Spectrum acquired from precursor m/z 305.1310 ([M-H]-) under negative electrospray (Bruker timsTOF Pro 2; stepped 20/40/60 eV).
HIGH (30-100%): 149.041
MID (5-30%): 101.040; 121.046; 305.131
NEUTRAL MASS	306.1380
CANDIDATE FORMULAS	C16H19FN2O3 (+1.0 ppm), C11H22F4N2OS (-2.0 ppm), C12H15FN8O (+9.8 ppm); 32 CHNOPSFCl formulas within 10 ppm
FORMULA	C16H19FN2O3
FRAGMENTS	149.041 C9H6FO-, 121.046 C8H6F-, 101.040 C8H5-
SMILES	c12ccc(F)cc1C=C(C(=O)NCCN1CCOCC1)CO2
